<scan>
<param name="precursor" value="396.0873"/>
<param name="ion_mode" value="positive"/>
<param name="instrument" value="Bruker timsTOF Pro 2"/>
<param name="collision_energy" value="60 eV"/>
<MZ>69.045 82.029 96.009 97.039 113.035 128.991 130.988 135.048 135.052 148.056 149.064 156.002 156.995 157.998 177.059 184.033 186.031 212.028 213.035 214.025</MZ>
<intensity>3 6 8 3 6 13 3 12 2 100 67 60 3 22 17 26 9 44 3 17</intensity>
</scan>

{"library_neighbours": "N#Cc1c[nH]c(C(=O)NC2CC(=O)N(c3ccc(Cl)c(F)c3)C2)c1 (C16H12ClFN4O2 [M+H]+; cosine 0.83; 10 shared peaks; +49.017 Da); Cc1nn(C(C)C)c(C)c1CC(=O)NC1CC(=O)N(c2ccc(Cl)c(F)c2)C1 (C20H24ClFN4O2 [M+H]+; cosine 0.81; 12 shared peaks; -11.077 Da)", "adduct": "[M+H]+", "formula": "C16H15ClFN5O4", "precursor_ion": "C16H16ClFN5O4+", "fragments": "156.002 C7H4ClFN+, 149.064 C9H8FN+, 148.056 C9H7FN+", "groups": "lactam; imide; urea; benzene ring; aryl fluoride; aryl chloride", "smiles": "O=C1NC(=O)C2(CN(C(=O)NC3CC(=O)N(c4ccc(Cl)c(F)c4)C3)C2)N1"}
